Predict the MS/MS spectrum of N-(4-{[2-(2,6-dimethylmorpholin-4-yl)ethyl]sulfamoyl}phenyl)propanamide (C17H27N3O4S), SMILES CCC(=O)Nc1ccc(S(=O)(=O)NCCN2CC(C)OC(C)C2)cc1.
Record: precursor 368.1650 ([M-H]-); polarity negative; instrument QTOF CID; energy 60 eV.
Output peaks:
>30% at m/z 118.0301 147.0694.
5-30% at m/z 91.0429 92.0513 134.0252.
<5% at m/z 107.0379 163.0639 197.0025.
